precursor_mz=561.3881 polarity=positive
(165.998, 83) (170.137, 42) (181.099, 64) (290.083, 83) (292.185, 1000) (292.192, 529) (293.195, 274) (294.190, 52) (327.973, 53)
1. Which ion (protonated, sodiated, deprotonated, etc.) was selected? [2M+Na]+
2. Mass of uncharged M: 269.1991
3. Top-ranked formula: C15H27NO3
4. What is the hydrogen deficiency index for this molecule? 3
5. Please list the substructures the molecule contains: amide; alcohol; pyrrolidine
6. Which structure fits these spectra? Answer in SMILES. CC(C)C1(CO)CCN(C(=O)CC2CCOCC2)C1
7. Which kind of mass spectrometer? Bruker timsTOF Pro 2
8. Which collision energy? 60 eV
9. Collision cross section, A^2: 226.6
